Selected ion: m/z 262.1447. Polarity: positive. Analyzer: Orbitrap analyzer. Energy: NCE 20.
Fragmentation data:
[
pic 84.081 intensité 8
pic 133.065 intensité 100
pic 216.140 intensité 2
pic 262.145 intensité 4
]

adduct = [M+H]+
formula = C15H19NO3
smiles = Cc1cc(C)cc(C(=O)N2CCCCC2C(=O)O)c1
name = 1-(3,5-DIMETHYLBENZOYL)PIPERIDINE-2-CARBOXYLIC ACID
